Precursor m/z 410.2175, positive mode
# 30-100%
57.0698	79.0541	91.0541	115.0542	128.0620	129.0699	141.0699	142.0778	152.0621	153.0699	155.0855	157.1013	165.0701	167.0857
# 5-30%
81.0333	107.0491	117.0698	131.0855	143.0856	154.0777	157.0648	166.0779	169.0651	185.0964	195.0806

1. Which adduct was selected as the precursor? [M+NH4]+
2. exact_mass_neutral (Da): 392.1835
3. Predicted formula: C21H28O7
4. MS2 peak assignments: 185.0964 C13H13O+, 81.0333 C5H5O+, 57.0698 C4H9+
5. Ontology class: Prenol lipids / Terpene lactones
6. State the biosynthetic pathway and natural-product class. Terpenoids / Sesquiterpenoids / Germacrane sesquiterpenoids
7. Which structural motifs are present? ester, lactone, aldehyde, alcohol, methoxy
8. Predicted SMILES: C=C1C(=O)OC2C=C(CO)CCC=C(C=O)C(OC)C(OC(=O)C(C)CC)C12
9. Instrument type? Orbitrap ID-X
10. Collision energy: NCE 60%
